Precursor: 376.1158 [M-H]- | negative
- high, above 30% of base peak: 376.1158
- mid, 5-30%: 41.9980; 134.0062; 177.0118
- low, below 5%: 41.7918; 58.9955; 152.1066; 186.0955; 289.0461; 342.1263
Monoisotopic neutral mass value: 377.1232
Anyone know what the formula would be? C18H23N3O2S2
Assigned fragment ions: 177.0118 C8H5N2OS-, 134.0062 C7H4NS-, 41.9980 CNO-
Are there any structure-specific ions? 41.9980 = cyanate
Annotation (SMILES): O=C(NCC1(N2CCOCC2)CCSCC1)c1ccc2ncsc2c1
Which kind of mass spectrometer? Orbitrap ID-X
Energy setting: NCE 20/45/60 merged
